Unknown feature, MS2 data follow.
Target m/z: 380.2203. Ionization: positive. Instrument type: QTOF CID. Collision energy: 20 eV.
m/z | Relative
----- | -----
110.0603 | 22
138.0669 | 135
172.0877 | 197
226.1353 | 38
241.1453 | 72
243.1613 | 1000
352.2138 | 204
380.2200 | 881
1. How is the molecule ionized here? [M+H]+
2. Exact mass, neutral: 379.2121
3. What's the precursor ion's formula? C20H26N7O+
4. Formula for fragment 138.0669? C6H8N3O+
5. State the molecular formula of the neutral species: C20H25N7O
6. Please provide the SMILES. CC1(C)Cc2c(cnn2-c2ccccn2)CN(C(=O)CCCc2c[nH]nn2)C1
